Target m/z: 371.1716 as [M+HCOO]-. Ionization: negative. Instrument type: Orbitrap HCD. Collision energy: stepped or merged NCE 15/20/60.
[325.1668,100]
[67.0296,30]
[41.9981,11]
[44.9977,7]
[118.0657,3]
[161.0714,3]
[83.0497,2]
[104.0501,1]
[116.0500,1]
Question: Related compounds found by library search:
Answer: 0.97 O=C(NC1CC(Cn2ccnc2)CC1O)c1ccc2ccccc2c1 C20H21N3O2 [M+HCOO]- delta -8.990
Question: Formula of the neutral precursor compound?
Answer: C18H22N4O2
Question: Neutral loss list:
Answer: CH2O2 (formic acid from the adduct) to 325.1668
Question: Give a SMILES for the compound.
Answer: O=C(NC1CC(Cn2cccn2)CC1O)c1ccnc2c1CCC2
